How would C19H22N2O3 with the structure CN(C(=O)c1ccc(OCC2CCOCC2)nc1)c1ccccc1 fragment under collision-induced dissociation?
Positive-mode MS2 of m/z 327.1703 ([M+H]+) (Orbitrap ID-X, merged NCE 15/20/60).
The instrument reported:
- low abundance (≤ 5 %): 229.0971; 327.1694; 79.0539
- less abundant (5–30 %): 69.0695; 81.0695; 43.0177; 57.0332
- abundant (> 30 %): 99.0800
